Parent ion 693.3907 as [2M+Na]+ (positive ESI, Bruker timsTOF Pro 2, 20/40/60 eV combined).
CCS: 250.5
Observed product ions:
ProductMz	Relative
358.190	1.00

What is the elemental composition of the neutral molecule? C18H26FN3O2. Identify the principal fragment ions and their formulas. 358.190 C18H26FN3NaO2+. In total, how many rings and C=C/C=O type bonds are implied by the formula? 7.
